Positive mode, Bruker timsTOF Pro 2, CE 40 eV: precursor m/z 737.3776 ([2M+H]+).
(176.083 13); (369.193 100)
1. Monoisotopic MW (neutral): 368.1848
2. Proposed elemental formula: C20H24N4O3
3. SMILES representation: O=C(Nc1cccc(OCC2CCCO2)c1)c1ccc(N2CCCC2)nn1
